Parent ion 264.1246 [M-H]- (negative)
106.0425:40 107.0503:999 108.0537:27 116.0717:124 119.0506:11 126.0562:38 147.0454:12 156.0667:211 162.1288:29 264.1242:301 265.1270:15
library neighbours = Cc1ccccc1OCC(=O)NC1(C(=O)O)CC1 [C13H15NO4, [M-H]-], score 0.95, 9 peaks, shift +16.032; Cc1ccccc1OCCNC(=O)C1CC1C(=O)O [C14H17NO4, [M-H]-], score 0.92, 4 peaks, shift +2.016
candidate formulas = C14H19NO4 (+1.8 ppm), C7H16F5N5 (-2.7 ppm), C7H16FN7O3 (+7.6 ppm); 12 CHNOPSFCl formulas within 10 ppm
formula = C14H19NO4
fragments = 156.0667 C7H10NO3-; 126.0562 C6H8NO2-; 116.0717 C5H10NO2-; 107.0503 C7H7O-; 106.0425 C7H6O-
groups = carboxylic acid; amide; benzene ring
smiles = Cc1ccccc1OCC(=O)NC(C(=O)O)C(C)C
name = 3-methyl-2-[2-(2-methylphenoxy)acetamido]butanoic acid
instrument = Bruker timsTOF Pro 2
collision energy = stepped 20/40/60 eV
ccs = 165.6
